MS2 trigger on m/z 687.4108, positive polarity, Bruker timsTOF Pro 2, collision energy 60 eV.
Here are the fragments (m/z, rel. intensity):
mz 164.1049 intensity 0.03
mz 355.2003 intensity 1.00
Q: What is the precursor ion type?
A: [2M+Na]+
Q: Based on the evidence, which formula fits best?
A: C19H28N2O3
Q: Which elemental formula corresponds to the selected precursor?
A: C38H56N4NaO6+
Q: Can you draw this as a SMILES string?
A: CCOc1ccccc1C(C)NC(=O)N1CCOCC2(CCC2)C1
